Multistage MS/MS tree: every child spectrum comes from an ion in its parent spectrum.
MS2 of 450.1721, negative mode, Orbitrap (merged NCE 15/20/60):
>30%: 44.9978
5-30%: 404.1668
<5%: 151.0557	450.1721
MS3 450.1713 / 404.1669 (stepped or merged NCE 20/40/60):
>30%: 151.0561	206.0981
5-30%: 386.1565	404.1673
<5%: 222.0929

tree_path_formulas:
C23H26F2NO6-, minus CH2O2 gives C22H24F2NO4-
ADDUCT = [M+HCOO]-
FORMULA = C22H25F2NO4
CLASS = Benzopyrans / 1-benzopyrans
SMILES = c1cc2c(cc1F)CCC(C(O)CNCC(O)C1CCc3cc(F)ccc3O1)O2
NAME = Levonebivolol
